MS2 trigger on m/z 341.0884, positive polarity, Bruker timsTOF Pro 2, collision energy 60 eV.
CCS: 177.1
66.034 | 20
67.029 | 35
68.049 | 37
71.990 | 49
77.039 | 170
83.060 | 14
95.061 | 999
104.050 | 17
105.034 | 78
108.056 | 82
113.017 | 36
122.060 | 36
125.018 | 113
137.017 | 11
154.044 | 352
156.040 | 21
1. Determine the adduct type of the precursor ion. [M+H]+
2. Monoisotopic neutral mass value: 340.0806
3. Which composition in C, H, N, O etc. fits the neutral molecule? C14H14F2N4O2S
4. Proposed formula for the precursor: C14H15F2N4O2S+
5. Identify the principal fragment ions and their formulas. 154.044 C6H8N3S+, 122.060 C7H8NO+, 108.056 C5H6N3+, 105.034 C7H5O+, 95.061 C5H7N2+, 77.039 C6H5+, 71.990 C2H2NS+
6. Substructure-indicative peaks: 77.039 = phenyl
7. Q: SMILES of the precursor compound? Cc1cc(N)nc(SCC(=O)Nc2ccc(OC(F)F)cc2)n1
